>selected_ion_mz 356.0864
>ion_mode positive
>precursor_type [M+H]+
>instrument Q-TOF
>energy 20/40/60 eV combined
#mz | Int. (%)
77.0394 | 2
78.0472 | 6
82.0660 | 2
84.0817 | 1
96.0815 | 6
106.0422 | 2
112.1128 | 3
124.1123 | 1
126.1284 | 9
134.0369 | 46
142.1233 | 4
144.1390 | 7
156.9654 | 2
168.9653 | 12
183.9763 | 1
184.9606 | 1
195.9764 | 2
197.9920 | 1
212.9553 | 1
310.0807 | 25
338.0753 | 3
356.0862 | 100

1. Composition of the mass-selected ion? C16H23BrNO3+
2. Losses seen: CH2O2 (formic acid (or H2O + CO)) to 310.0807
3. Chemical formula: C16H22BrNO3
4. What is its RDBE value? 6
5. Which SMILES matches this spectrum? CCCC1(CO)CCN(C(C(=O)O)c2cccc(Br)c2)C1
